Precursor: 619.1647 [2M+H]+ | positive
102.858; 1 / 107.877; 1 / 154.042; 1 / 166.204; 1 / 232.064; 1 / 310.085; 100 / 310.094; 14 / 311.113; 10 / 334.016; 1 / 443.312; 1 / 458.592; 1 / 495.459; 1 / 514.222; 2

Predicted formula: C13H15N3O4S
Compound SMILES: O=C1NCC2CN(S(=O)(=O)c3ccccc3)CCN2C1=O
Instrument: Bruker timsTOF Pro 2
Energy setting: 20 eV
CCS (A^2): 288.0
